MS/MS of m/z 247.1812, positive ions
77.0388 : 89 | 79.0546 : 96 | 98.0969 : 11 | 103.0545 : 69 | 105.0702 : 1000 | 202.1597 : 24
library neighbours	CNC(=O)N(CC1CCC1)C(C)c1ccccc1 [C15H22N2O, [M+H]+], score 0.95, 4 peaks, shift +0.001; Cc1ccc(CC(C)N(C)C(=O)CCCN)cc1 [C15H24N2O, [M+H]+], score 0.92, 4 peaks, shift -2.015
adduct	[M+H]+
candidate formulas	C12H23FN2O2 (-1.8 ppm), C15H22N2O (+2.9 ppm), C8H19FN8 (+9.2 ppm); 5 CHNOPSFCl formulas within 10 ppm
formula	C15H22N2O
fragments	105.0702 C8H9+, 103.0545 C8H7+, 79.0546 C6H7+, 77.0388 C6H5+
smiles	Cc1cccc(CNC2(C(N)=O)CCCCC2)c1
instrument	Bruker timsTOF Pro 2
collision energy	40 eV
ccs	161.0
